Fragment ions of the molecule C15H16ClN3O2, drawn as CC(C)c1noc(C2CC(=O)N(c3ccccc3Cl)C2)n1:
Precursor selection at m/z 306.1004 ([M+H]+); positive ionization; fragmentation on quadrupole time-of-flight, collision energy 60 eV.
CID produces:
mz,intensity
75.0236,5
77.0391,53
104.0500,10
105.0577,6
111.0001,54
117.0577,8
125.0157,4
126.0111,3
130.0654,81
138.0109,48
139.0087,10
140.0265,100
151.0187,3
164.0267,4
166.0420,5
194.0376,3
